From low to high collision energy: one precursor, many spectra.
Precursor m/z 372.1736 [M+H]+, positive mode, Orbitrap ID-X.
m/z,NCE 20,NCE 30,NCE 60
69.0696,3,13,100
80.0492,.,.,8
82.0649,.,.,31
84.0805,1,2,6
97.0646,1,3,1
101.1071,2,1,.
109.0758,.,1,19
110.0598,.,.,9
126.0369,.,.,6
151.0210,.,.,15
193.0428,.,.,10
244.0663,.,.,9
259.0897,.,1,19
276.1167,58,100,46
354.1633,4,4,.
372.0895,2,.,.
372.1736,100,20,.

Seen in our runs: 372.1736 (C20H26N3O2S+) tops the low-energy scan, 69.0696 (C5H9+) tops the high-energy scan.
{"fragments": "276.1167 C14H18N3OS+; 259.0897 C14H15N2OS+; 193.0428 C9H9N2OS+; 82.0649 C5H8N+; 69.0696 C5H9+", "formula": "C20H25N3O2S", "smiles": "C1CCCC1C(=O)N1CCC(c2nnc(-c3ccccc3OC)s2)CC1"}
